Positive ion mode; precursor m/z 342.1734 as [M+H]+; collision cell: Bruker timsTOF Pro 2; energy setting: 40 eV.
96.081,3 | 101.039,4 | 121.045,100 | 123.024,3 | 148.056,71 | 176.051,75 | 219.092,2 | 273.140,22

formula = C18H20FN5O
precursor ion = C18H21FN5O+
fragments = 273.140 C16H18FN2O+; 176.051 C10H7FNO+; 148.056 C9H7FN+
name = 1-{[2-(3-fluorophenyl)-1,3-oxazol-4-yl]methyl}-2-[(1H-1,2,4-triazol-1-yl)methyl]piperidine
smiles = Fc1cccc(-c2nc(CN3CCCCC3Cn3cncn3)co2)c1
